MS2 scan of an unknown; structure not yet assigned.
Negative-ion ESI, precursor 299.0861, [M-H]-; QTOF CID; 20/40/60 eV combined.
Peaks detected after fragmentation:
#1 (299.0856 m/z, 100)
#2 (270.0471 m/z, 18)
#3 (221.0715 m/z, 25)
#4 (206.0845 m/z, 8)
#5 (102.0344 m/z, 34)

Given [M-H]-, one obtains M = 299.0861 + 1.0073 = 300.0934 Da.
Q: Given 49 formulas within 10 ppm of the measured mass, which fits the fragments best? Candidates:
C14H10F2N6 -0.4 ppm, 100%
C16H16N2O2S +0.4 ppm, 100%
C13H14F2N2O4 +4.0 ppm, 100%
C11H11F3N6O -4.2 ppm, 100%
C14H10F2N6 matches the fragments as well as C16H16N2O2S; still, the formula is C16H16N2O2S (+0.4 ppm, RDBE 10).
Fragment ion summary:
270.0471 C14H10N2O2S-, loss of C2H5
206.0845 C14H10N2-, loss of C2H5O2S
102.0344 C7H4N-, loss of C9H11NO2S
Fragment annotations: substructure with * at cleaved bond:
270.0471 *S(=O)(=O)c1ccc(NCc2ccc(C#N)cc2)cc1
206.0845 *c1ccc(NCc2ccc(C#N)cc2)cc1
102.0344 *c1ccc(C#N)cc1
The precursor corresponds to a C16H16N2O2S species with structure c1(NCc2ccc(C#N)cc2)ccc(S(=O)(=O)CC)cc1.
